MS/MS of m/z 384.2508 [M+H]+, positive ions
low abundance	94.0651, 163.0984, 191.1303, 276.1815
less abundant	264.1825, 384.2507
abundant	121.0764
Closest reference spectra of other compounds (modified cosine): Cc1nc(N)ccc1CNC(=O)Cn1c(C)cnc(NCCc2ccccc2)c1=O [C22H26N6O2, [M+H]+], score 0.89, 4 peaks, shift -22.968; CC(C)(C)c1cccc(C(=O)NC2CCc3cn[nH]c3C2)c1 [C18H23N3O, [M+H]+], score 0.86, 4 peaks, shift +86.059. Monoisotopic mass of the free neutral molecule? 383.2434. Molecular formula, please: C20H29N7O. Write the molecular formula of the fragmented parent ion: C20H30N7O+. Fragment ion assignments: 264.1825 C13H22N5O+, 121.0764 C7H9N2+. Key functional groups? amide; secondary amine; pyrrolidine; imidazole; pyrimidine. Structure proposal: Cc1nc(C(=O)N(C)C)nc(N2CCC(NCc3cnc4n3CCC4)C2)c1C. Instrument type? Bruker timsTOF Pro 2. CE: stepped 20/40/60 eV. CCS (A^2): 185.2.
